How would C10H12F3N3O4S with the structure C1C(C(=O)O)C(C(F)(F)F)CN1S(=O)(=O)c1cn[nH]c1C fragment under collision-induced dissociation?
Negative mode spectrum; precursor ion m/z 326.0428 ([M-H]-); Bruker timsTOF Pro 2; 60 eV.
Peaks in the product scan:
**+++ above 30% of base peak** 144.000 / 80.037
**++ 5-30%** 172.020 / 96.032 / 77.964
**+ below 5%** 145.007 / 144.999 / 117.042
Ion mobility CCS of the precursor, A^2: 174.0
